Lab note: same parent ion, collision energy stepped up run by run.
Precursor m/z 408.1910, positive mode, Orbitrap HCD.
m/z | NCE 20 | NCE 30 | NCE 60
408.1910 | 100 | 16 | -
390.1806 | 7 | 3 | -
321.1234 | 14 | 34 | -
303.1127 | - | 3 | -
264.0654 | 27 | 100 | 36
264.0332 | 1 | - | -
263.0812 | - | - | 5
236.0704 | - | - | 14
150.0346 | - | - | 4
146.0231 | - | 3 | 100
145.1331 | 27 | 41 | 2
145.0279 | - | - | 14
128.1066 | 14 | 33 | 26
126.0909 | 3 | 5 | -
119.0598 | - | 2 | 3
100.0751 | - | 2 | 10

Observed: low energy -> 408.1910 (C23H26N3O4+) base peak; high energy -> 146.0231 (C8H4NO2+) base peak.
Question: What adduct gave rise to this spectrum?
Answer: [M+H]+
Question: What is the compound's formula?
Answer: C23H25N3O4
Question: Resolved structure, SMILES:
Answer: O=C(Nc1ccccc1C(=O)NCCCN1CCOCC1)c1cc2ccccc2o1
